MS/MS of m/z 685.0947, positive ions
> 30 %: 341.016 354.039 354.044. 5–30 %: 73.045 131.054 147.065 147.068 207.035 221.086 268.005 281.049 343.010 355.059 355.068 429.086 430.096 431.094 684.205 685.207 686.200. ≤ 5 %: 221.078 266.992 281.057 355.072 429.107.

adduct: [2M+Na]+
formula: C16H13NO5S
groups: carboxylic acid, sulfonamide, benzene ring, furan
name: 3-{[(1-benzofuran-2-yl)methyl]sulfamoyl}benzoic acid
smiles: O=C(O)c1cccc(S(=O)(=O)NCc2cc3ccccc3o2)c1
instrument: Bruker timsTOF Pro 2
collision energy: 20/40/60 eV combined
ccs: 239.6
